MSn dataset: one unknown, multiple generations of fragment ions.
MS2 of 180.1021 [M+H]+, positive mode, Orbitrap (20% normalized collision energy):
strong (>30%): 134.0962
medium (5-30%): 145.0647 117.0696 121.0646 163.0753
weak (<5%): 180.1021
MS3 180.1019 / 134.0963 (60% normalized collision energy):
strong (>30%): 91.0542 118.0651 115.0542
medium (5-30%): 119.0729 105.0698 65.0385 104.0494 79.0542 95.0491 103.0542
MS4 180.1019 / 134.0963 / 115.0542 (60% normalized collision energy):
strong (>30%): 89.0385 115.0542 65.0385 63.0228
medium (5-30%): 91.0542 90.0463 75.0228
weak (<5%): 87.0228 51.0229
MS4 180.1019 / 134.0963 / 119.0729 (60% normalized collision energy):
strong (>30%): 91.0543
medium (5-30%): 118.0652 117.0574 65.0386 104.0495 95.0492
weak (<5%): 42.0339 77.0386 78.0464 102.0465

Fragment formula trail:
C10H14NO2+, minus CH2O2 gives C9H12N+, minus H5N gives C9H7+
C10H14NO2+, minus CH2O2 gives C9H12N+, minus CH3 gives C8H9N+
formula	C10H13NO2
smiles	Cc1ccc(CC(N)C(=O)O)cc1
